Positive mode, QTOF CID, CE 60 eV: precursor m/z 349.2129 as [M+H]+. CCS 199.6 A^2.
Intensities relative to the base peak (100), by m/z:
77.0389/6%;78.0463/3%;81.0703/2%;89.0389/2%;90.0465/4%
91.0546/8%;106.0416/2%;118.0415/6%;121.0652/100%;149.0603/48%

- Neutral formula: C19H28N2O4
- Compound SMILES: COC(=O)c1ccc(CNC(C)(C)C(=O)NC2CCC(O)CC2)cc1
